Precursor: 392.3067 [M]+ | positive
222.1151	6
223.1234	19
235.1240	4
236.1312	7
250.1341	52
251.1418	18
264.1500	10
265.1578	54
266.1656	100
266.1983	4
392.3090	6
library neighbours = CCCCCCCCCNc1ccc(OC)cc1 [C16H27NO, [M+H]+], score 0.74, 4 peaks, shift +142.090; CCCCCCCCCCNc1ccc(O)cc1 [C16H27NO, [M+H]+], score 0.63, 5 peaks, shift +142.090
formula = C26H38N3+
precursor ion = C26H38N3+
fragments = 266.1656 C17H20N3+, 265.1578 C17H19N3+, 251.1418 C16H17N3+, 250.1341 C16H16N3+, 223.1234 C15H15N2+
class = Quinolines and derivatives / Benzoquinolines
smiles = c1(N(C)C)ccc2cc3ccc(N(C)C)cc3[n+](CCCCCCCCC)c2c1
instrument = Orbitrap ID-X
collision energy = 60% (normalized)
